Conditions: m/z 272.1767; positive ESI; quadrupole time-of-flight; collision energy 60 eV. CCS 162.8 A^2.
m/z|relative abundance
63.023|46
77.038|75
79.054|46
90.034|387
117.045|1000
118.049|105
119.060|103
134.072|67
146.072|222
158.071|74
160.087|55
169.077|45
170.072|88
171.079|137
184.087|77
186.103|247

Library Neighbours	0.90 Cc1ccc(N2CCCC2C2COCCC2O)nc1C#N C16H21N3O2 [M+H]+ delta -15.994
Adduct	[M+H]+
Candidate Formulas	C14H26NO2P (-2.6 ppm), C15H26ClNO (-3.2 ppm), C16H21N3O (+3.5 ppm), C13H25N3OS (-8.9 ppm), C9H18FN9 (+9.2 ppm); 9 CHNOPSFCl formulas within 10 ppm
Formula	C16H21N3O
Precursor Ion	C16H22N3O+
Fragments	186.103 C11H12N3+, 184.087 C11H10N3+, 170.072 C10H8N3+, 146.072 C8H8N3+, 119.060 C7H7N2+, 117.045 C7H5N2+, 90.034 C6H4N+, 77.038 C6H5+
Smiles	C1CCOCC1C1CCCN1c1ccc(C#N)c(C)n1
Name	2-methyl-6-[2-(oxan-3-yl)pyrrolidin-1-yl]pyridine-3-carbonitrile
